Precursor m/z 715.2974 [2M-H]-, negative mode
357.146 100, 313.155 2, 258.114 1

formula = C19H22N2O5
groups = carboxylic acid; amide; benzene ring
smiles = Cc1cc(C2(NC(=O)CCc3ccc(C(=O)O)cc3)CCOCC2)on1
instrument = Bruker timsTOF Pro 2
collision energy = 40 eV
ccs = 274.4
